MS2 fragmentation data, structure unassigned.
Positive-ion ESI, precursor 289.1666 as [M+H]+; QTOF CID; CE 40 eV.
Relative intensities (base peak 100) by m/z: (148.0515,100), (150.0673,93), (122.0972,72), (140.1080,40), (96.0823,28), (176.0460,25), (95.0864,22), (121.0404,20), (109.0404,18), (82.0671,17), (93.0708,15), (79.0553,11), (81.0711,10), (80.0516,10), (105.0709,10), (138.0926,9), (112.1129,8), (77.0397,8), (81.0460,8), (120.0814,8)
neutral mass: 288.1586
fragments: 150.0673 C7H8N3O+, 148.0515 C7H6N3O+, 140.1080 C8H14NO+, 122.0972 C8H12N+, 96.0823 C6H10N+
formula: C15H20N4O2
groups: amide, secondary amine, pyridine, piperidine
smiles: c12cc(NC(=O)CCC3CCNCC3)cnc1onc2C
